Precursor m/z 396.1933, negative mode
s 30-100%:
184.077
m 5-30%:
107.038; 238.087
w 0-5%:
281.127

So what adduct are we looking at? [M-H]-. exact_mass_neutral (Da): 397.2002. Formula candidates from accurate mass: C22H27N3O4 (+1.1 ppm), C13H26F3N9S (+5.5 ppm), C15H32FN5O2S2 (+6.1 ppm), C18H33ClFNO5 (-6.4 ppm); 70 CHNOPSFCl formulas within 10 ppm. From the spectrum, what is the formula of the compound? C22H27N3O4. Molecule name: 2-{methyl[2-(morpholin-4-yl)-2-oxoethyl]amino}-N-(4-phenoxyphenyl)propanamide. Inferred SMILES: CC(C(=O)Nc1ccc(Oc2ccccc2)cc1)N(C)CC(=O)N1CCOCC1. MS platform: Bruker timsTOF Pro 2. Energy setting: 40 eV. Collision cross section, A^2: 204.6.
